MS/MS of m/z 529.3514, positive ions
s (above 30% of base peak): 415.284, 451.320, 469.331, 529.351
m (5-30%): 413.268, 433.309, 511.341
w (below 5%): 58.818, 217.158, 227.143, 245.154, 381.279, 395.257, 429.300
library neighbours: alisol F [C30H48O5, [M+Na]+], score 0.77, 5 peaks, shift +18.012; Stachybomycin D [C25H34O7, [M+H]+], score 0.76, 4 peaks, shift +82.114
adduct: [M+H]+
formula: C32H48O6
name: Alisol C monoacetate
smiles: CC(=O)OC(CC(C)C1=C2CC(O)C3C4(C)CCC(=O)C(C)(C)C4CCC3(C)C2(C)CC1=O)C1OC1(C)C
instrument: Orbitrap ID-X
collision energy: NCE 20
